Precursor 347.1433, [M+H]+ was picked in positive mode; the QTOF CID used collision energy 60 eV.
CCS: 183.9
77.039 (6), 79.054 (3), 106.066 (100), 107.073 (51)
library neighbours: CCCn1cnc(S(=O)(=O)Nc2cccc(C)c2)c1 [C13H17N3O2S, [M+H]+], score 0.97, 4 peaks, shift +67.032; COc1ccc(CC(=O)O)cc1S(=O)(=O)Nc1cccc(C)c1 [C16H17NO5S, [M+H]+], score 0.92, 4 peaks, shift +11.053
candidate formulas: C18H20ClFN4 (-0.1 ppm), C11H22N8OS2 (+0.6 ppm), C18H22N2O3S (+2.6 ppm), C11H16F6N6 (+5.7 ppm), C11H23FN2O9 (-7.9 ppm); 79 CHNOPSFCl formulas within 10 ppm
formula: C18H22N2O3S
precursor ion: C18H23N2O3S+
diagnostic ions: 77.039 = phenyl
smiles: CN(c1ccccc1)S(=O)(=O)c1ccc(NC(=O)C(C)(C)C)cc1
